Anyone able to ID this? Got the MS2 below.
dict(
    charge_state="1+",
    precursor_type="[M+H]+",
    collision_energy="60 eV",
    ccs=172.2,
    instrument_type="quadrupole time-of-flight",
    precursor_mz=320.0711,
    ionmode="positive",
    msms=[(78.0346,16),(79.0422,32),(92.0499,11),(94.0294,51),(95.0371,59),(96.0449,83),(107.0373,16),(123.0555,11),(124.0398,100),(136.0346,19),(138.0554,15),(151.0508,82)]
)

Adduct [M+H]+ -> M = 320.0711 - 1.0073 = 319.0638 Da
Of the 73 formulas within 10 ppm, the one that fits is C14H13N3O4S (+3.6 ppm, RDBE 10).
Fragment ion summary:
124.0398 C6H6NO2+, loss of C8H8N2O2S
107.0373 C6H5NO+, loss of C8H9N2O3S
96.0449 C5H6NO+, loss of C9H8N2O3S
95.0371 C5H5NO+, loss of C9H9N2O3S
94.0294 C5H4NO+, loss of C9H10N2O3S
79.0422 C5H5N+, loss of C9H9N2O4S
78.0346 C5H4N+, loss of C9H10N2O4S
With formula C14H13N3O4S, the structure that explains the spectrum is COc1ccnc(Cn2nc(-c3cccs3)oc2=O)c1OC.
